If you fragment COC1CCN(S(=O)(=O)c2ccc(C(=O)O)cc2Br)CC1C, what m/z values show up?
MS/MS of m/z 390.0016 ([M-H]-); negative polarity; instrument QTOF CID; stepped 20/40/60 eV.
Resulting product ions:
218.9121, int 100.0 C6H4BrO2S- / 78.9182, int 40.2 Br- / 313.9857, int 29.2 C12H13BrNO2S- / 390.0005, int 28.3 C14H17BrNO5S- / 154.9501, int 24.2 C6H4Br- / 346.0120, int 19.5 C13H17BrNO3S- / 170.9458, int 3.8 C6H4BrO-
